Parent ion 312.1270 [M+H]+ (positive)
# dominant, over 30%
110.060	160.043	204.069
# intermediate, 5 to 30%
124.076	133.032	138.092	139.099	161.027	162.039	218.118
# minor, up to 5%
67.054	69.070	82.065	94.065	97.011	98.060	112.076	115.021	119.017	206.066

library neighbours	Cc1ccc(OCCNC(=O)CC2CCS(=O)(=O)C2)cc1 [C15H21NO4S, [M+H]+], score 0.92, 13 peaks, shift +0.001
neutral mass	311.1191
formula	C15H21NO4S
fragments	204.069 C8H14NO3S+; 160.043 C6H10NO2S+; 110.060 C6H8NO+
smiles	Cc1cccc(OCCNC(=O)CC2CCS(=O)(=O)C2)c1
instrument	Bruker timsTOF Pro 2
collision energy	40 eV
ccs	175.1
